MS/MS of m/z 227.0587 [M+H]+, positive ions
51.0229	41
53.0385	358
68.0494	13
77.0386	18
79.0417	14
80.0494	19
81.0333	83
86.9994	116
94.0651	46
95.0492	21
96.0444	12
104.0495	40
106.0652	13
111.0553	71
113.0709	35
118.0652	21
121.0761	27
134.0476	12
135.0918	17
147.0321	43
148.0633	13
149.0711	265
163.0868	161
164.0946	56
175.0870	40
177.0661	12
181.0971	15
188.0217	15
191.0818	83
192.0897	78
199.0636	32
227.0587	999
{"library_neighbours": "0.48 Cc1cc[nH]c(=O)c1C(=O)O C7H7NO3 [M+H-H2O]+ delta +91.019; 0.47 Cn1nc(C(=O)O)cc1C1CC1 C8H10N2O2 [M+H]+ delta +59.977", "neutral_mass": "226.0509", "formula": "C10H11ClN2O2", "smiles": "Cc1c(C)n2c(CCl)c(C)c(=O)n2c1=O", "name": "Monochlorobimane", "instrument": "Orbitrap ID-X, MSn scans merged into one pseudo-MS2", "collision_energy": "merged NCE 20/40/45/60"}
